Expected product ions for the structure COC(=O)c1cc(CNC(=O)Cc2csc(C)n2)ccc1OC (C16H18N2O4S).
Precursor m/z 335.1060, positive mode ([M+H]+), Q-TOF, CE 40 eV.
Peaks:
# +++, > 30 %
179.071 [C10H11O3+]
# ++, 5–30 %
133.029 [C8H5O2+]; 149.060 [C9H9O2+]
# +, ≤ 5 %
91.054 [C7H7+]; 112.022 [C5H6NS+]; 119.050 [C8H7O+]
CCS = 174.0
